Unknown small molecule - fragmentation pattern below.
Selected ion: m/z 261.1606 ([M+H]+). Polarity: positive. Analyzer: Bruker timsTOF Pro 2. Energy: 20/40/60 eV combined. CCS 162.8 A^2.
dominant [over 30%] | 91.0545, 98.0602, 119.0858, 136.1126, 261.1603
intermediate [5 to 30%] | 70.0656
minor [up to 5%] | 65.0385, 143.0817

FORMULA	C15H20N2O2
SMILES	CC(CNC(=O)C1CCCC(=O)N1)c1ccccc1
